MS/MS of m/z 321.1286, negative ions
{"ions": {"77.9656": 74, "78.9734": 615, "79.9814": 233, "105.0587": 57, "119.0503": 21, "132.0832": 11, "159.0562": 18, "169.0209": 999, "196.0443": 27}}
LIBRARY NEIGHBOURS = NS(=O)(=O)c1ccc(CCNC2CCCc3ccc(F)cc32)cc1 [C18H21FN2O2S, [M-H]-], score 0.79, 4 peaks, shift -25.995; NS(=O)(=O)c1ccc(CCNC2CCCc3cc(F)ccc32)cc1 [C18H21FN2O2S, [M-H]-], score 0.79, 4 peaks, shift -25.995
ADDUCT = [M-H]-
FORMULA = C16H22N2O3S
FRAGMENTS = 169.0209 C7H7NO2S-; 79.9814 H2NO2S-; 78.9734 HNO2S-
SMILES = Cc1ccc(S(N)(=O)=O)c(C(=O)N(C2CC2)C(C)C2CC2)c1
INSTRUMENT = Bruker timsTOF Pro 2
COLLISION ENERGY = 60 eV
CCS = 182.7
